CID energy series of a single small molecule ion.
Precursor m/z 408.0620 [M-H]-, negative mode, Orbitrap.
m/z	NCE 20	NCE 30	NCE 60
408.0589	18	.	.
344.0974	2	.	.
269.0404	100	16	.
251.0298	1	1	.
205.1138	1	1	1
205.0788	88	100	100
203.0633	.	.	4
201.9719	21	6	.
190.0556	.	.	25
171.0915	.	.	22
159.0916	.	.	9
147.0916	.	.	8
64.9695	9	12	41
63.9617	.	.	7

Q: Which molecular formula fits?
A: C18H20ClN3O2S2
Q: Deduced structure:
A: c1(-c2c(C)sc(C)c2S(=O)(=O)NCc2ccc(Cl)cc2)n[nH]c(C)c1C
Q: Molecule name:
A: N-[(4-CHLOROPHENYL)METHYL]-4-(3,4-DIMETHYL-1H-PYRAZOL-5-YL)-2,5-DIMETHYLTHIOPHENE-3-SULFONAMIDE
